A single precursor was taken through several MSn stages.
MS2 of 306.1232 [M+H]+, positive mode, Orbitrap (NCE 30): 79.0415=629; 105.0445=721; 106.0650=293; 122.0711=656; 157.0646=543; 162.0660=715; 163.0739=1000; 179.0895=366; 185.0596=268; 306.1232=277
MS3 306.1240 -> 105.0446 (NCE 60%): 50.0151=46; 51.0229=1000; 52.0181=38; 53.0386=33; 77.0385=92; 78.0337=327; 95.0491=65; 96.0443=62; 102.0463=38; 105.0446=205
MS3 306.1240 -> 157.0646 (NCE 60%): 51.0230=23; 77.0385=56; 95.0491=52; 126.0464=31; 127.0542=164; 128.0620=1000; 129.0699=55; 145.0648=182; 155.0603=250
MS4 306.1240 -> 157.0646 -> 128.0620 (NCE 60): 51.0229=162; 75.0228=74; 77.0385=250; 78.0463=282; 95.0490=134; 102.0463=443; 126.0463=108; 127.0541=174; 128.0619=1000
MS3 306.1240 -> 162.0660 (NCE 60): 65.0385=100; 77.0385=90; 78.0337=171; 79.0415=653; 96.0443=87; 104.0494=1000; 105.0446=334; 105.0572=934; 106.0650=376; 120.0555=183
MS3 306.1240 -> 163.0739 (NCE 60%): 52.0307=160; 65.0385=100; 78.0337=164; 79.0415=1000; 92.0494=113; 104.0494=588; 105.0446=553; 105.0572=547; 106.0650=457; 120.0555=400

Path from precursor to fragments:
C18H16N3O2+ -(C12H11NO2)-> C6H5N2+
C18H16N3O2+ -(C7H7N3O)-> C11H9O+ -(CHO)-> C10H8+
C18H16N3O2+ -(C10H8O)-> C8H8N3O+
C18H16N3O2+ -(C10H7O)-> C8H9N3O+
Q: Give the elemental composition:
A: C18H15N3O2
Q: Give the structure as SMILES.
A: O=C(COc1cccc2ccccc12)NN=Cc1cccnc1
